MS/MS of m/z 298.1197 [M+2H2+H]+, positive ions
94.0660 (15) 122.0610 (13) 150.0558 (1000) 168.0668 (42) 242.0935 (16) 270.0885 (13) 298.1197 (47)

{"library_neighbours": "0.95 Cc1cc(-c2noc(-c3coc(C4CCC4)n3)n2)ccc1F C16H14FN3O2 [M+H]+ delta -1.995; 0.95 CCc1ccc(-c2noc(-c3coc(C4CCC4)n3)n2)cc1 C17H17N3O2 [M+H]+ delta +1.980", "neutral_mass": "293.0819", "candidate_formulas": "C15H16ClNO3 (-2.6 ppm), C8H15F4N3O2S (-3.4 ppm), C11H20ClN3S2 (+8.2 ppm); 42 CHNOPSFCl formulas within 10 ppm", "formula": "C15H16ClNO3", "smiles": "c12cccc(Cl)c1CCN2C(=O)C1CCC(C(=O)O)C1", "name": "rac-(1R,3S)-3-(4-chloro-2,3-dihydro-1H-indole-1-carbonyl)cyclopentane-1-carboxylic acid", "instrument": "Bruker timsTOF Pro 2", "collision_energy": "20 eV", "ccs": "172.4"}
